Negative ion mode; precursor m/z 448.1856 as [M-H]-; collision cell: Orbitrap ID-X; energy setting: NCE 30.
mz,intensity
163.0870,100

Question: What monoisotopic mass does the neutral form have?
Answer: 449.1926
Question: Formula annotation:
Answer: C23H26F3N3O3
Question: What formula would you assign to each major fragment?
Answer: 163.0870 C9H11N2O-
Question: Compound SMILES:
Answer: O=C(NCc1cc2c([nH]c1=O)CCC2)NC(c1cccc(C(F)(F)F)c1)C1CCOCC1
